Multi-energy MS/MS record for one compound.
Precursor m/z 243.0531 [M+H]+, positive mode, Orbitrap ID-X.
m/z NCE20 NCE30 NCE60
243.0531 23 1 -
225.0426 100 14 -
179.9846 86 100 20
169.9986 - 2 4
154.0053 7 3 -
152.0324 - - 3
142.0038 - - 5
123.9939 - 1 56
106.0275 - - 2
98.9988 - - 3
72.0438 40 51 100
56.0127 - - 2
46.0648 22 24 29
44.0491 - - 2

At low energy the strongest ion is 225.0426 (C10H10ClN2O2+), but at high energy 72.0438 (C3H6NO+) outgrows it.
Formula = C10H11ClN2O3
Smiles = CN(C)C(=O)Nc1ccc(Cl)c(C(=O)O)c1
Name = 2-chloro-5-[(dimethylcarbamoyl)amino]benzoic acid
